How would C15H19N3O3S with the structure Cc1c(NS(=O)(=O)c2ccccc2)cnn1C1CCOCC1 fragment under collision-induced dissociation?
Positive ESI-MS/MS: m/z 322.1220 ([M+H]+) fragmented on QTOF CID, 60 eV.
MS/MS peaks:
- major, over 30%: 125.0066 [C6H5OS+] 97.0116 [C5H5S+] 96.0566 [C4H6N3+]
- moderate, 5 to 30%: 136.0872 [C7H10N3+] 134.0722 [C7H8N3+] 123.0799 110.0719 [C5H8N3+] 108.0566 [C5H6N3+] 105.0468 85.0650 [C5H9O+] 83.0617 [C4H7N2+] 82.0662 82.0531 [C4H6N2+] 81.0457 [C4H5N2+] 77.0391 [C6H5+] 70.0543
